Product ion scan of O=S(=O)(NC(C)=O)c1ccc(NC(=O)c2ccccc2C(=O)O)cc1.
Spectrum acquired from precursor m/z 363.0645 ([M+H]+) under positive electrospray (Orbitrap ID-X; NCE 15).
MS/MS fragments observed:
{"peaks": {"215.048": 427, "156.011": 1000, "149.023": 303, "79.021": 24}}
